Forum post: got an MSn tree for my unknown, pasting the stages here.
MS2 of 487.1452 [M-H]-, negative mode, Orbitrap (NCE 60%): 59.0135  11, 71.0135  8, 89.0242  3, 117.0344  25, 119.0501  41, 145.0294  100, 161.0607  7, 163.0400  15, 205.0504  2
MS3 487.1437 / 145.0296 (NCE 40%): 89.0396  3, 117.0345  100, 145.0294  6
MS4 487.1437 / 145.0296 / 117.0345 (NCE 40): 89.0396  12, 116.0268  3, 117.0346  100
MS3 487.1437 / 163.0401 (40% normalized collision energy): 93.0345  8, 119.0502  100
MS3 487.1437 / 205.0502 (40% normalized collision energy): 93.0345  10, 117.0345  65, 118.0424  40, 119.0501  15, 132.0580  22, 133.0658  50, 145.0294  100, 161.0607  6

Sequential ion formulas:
C21H27O13-, minus C12H22O11 gives C9H5O2-, minus CO gives C8H5O-
C21H27O13-, minus C12H20O10 gives C9H7O3-
C21H27O13-, minus C10H18O9 gives C11H9O4-
Question: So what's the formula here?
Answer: C21H28O13
Question: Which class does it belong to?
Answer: Hydroxycinnamic acids and derivatives
Question: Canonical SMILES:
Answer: O(CC1OC(OC2(CO)OC(CO)C(O)C2O)C(O)C(O)C1O)C(=O)C=Cc1ccc(O)cc1
